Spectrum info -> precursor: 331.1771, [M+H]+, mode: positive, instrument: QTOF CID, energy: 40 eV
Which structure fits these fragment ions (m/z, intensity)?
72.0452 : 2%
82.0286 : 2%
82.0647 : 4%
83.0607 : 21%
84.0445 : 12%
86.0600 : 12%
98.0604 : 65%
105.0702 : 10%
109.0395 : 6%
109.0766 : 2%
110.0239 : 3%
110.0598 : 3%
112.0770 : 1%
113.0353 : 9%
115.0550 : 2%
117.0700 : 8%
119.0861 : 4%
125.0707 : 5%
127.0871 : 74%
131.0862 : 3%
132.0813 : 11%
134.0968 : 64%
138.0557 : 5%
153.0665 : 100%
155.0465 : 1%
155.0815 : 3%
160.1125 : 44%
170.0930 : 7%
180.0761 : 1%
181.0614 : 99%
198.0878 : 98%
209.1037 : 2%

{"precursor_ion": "C17H23N4O3+", "formula": "C17H22N4O3", "groups": "amide, imide, tertiary amine, urea, benzene ring", "smiles": "O=C(CCC1NC(=O)NC1=O)NCCN1CCc2ccccc2C1", "name": "3-(2,5-dioxoimidazolidin-4-yl)-N-[2-(1,2,3,4-tetrahydroisoquinolin-2-yl)ethyl]propanamide"}
